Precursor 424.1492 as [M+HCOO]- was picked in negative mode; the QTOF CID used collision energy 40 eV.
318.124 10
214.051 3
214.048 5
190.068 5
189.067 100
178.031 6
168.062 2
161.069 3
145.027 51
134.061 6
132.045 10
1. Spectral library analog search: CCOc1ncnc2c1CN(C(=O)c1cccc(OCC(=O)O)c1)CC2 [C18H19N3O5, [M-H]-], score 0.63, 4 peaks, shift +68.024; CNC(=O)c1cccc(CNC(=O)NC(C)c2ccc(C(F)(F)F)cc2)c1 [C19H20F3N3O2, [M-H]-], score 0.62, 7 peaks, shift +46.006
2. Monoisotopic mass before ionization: 379.1508
3. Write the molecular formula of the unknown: C19H20F3N3O2
4. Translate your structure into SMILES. CNC(=O)c1ccc(CNC(=O)NC(C)c2ccc(C(F)(F)F)cc2)cc1
5. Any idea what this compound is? N-methyl-4-[({[(1R)-1-[4-(trifluoromethyl)phenyl]ethyl]carbamoyl}amino)methyl]benzamide
